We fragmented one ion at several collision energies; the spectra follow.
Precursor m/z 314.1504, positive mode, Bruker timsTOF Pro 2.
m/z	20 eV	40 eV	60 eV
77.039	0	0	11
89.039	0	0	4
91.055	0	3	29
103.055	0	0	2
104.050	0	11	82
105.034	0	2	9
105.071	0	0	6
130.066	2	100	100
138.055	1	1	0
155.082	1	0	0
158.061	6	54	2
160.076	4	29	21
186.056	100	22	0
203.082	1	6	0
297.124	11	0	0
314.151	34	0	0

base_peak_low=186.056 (C11H8NO2+); base_peak_high=130.066 (C9H8N+)
Anyone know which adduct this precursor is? [M+H]+
Molecular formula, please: C17H19N3O3
Proposed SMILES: Cc1nc(-c2ccccc2)oc1C(=O)NC1CCC(C(N)=O)C1
What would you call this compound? rac-N-[(1R,3S)-3-carbamoylcyclopentyl]-4-methyl-2-phenyl-1,3-oxazole-5-carboxamide
